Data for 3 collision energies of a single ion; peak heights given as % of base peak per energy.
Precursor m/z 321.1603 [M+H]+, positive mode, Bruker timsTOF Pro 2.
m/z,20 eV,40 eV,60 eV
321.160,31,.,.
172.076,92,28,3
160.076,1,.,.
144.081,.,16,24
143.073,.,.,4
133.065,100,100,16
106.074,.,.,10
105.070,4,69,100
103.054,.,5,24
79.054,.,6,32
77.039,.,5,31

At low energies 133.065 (C9H9O+) dominates the spectrum; 105.070 (C8H9+) does so at high energies.
FORMULA: C20H20N2O2
SMILES: Cc1cccc(C(=O)NCc2cc3ccccc3n(C)c2=O)c1C
